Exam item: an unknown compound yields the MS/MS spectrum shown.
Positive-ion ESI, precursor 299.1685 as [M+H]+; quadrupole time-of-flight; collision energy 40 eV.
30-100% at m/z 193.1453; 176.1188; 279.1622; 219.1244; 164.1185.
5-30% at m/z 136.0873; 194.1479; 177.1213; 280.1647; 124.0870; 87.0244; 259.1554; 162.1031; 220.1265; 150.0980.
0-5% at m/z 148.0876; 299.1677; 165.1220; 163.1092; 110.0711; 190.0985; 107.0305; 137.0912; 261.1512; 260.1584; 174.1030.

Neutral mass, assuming [M+H]+: 299.1685 - 1.0073 = 298.1612 Da.
Only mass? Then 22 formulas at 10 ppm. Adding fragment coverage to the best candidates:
C14H20F2N4O +2.4 ppm, 94%
C12H25F2N2O2P -3.2 ppm, 89%
C17H19FN4 +6.2 ppm, 81%
C7H17F3N10 +7.5 ppm, 81%
Since C14H20F2N4O explains more fragment intensity than any rival, it was chosen (+2.4 ppm, RDBE 6).
Proposed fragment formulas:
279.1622 C14H20FN4O+, loss of hydrogen fluoride (FH)
259.1554 C14H19N4O+, loss of F2H2
219.1244 C11H15N4O+, loss of C3H6F2
193.1453 C10H17N4+, loss of C4H4F2O
164.1185 C9H14N3+, loss of C5H7F2NO
162.1031 C9H12N3+, loss of C5H9F2NO
136.0873 C7H10N3+, loss of C7H11F2NO
124.0870 C6H10N3+, loss of C8H11F2NO
87.0244 C4H4FO+, loss of C10H17FN4
The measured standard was 3,3-difluoro-1-(3-{5H,6H,7H-pyrrolo[2,1-c][1,2,4]triazol-3-yl}piperidin-1-yl)butan-1-one (C14H20F2N4O), SMILES CC(F)(F)CC(=O)N1CCCC(c2nnc3n2CCC3)C1.
